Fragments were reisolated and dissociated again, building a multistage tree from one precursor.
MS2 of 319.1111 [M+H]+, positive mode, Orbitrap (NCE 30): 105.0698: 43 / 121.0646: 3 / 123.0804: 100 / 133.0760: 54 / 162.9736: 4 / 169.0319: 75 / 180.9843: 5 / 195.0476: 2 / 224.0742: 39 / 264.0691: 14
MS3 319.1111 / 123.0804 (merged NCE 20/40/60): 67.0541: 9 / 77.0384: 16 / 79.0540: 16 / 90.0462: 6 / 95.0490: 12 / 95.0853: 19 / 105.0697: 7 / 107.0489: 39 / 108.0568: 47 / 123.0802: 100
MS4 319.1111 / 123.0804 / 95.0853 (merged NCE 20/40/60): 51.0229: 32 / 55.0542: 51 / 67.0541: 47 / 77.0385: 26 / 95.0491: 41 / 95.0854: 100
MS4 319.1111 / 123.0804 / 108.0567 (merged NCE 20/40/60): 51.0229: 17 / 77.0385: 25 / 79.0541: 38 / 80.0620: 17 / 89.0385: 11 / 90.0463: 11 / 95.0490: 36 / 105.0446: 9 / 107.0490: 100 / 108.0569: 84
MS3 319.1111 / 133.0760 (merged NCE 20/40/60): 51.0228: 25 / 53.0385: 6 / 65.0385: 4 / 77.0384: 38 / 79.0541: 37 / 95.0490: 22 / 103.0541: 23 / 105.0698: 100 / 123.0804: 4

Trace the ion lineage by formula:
C16H19N2O3S+, minus C8H10O3S gives C8H9N2+
FORMULA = C16H18N2O3S
SMILES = Cc1ccc(C)c(S(=O)(=O)N2CC(Oc3ccncc3)C2)c1
